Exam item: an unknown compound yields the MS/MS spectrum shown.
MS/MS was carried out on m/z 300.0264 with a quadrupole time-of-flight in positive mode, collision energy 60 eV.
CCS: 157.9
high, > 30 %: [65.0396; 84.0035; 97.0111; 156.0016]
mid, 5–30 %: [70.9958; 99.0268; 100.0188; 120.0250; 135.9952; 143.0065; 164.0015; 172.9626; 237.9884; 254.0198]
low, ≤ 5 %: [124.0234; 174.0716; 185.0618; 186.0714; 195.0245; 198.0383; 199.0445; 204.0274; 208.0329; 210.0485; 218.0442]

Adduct [M+H]+ -> M = 300.0264 - 1.0073 = 299.0191 Da
Of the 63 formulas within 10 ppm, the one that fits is C13H11ClFNO2S (+2.7 ppm, RDBE 8).
Can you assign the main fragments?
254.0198 C12H10ClFNS+, loss of formic acid (or H2O + CO) (CH2O2)
237.9884 C11H6ClFNS+, loss of C2H6O2
204.0274 C11H7FNS+, loss of C2H5ClO2
199.0445 C12H9NS+, loss of CH3ClFO2
For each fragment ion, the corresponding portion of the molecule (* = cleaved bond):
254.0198 *C(C)(C)c1csc(-c2c(F)cccc2Cl)n1
Taken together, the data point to CC(C)(C(=O)O)c1csc(-c2c(F)cccc2Cl)n1 (C13H11ClFNO2S).
